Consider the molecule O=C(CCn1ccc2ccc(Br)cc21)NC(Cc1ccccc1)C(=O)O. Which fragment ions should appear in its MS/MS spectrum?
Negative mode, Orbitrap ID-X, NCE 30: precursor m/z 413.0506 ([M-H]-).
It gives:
Faint (0-5%): 82.0290, 91.0545, 118.0653 | Moderate (5-30%): 70.0291, 147.0439, 164.0704, 174.0910 | Intense (30-100%): 193.9595, 218.0806
